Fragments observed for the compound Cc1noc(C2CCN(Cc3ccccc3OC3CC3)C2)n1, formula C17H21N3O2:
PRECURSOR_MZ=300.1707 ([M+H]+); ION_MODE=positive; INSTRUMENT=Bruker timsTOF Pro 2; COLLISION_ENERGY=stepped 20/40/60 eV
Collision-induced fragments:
MAJOR: [91.0548	107.0498	147.0813]
MODERATE: [77.0392	105.0703	119.0862	128.0624	129.0703	131.0499	132.0576	300.1722]
MINOR: [117.0704]
